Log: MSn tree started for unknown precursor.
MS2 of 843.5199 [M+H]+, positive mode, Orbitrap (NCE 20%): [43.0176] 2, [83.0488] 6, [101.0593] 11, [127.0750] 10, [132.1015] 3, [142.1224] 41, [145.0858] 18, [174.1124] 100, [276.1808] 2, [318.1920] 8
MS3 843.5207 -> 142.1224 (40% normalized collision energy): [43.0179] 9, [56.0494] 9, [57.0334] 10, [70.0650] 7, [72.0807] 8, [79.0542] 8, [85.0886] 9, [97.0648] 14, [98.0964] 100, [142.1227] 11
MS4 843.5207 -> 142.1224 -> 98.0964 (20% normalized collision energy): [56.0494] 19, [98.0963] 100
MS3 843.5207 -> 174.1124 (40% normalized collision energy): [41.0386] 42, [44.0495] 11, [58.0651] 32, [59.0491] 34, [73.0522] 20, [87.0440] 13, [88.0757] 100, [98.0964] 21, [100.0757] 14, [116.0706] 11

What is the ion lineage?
C43H75N2O14+ -(C35H59NO13)-> C8H16NO+ -(C2H4O)-> C6H12N+
C43H75N2O14+ -(C35H59NO11)-> C8H16NO3+
Question: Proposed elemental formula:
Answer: C43H74N2O14
Question: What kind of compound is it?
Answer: Organooxygen compounds / Carbohydrates and carbohydrate conjugates
Question: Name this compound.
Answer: Spiramycin
Question: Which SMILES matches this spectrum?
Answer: COC1C(O)CC(=O)OC(C)CC=CC=CC(OC2CCC(N(C)C)C(C)O2)C(C)CC(CC=O)C1OC1OC(C)C(OC2CC(C)(O)C(O)C(C)O2)C(N(C)C)C1O
Question: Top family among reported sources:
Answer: Streptomycetaceae
